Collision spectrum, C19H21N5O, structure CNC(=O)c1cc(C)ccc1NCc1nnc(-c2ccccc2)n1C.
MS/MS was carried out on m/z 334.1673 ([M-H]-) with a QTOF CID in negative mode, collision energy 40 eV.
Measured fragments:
strong (>30%): 116.0511 173.0711
medium (5-30%): 91.0547 145.0519 175.0836 175.0862
